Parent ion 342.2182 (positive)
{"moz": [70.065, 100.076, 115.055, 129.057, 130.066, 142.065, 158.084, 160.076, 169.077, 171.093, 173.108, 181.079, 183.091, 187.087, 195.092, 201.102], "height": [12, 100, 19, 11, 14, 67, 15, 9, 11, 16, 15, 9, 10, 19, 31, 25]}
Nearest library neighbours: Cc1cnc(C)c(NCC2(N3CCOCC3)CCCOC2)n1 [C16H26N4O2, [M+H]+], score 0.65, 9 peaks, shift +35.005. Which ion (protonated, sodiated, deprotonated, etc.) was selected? [M+H]+. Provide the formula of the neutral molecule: C20H27N3O2. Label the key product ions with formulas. 201.102 C12H13N2O+, 195.092 C13H11N2+, 187.087 C11H11N2O+, 142.065 C10H8N+, 100.076 C5H10NO+. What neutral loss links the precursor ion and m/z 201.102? C8H15NO. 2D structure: OCc1cc2ccccc2nc1N1CCCC(CN2CCOCC2)C1. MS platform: Bruker timsTOF Pro 2. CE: 60 eV. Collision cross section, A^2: 179.4.
